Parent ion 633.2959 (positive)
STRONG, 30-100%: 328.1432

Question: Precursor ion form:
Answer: [2M+Na]+
Question: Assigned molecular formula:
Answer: C19H19N3O
Question: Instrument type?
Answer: Bruker timsTOF Pro 2
Question: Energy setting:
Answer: 40 eV
Question: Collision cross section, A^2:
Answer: 260.6
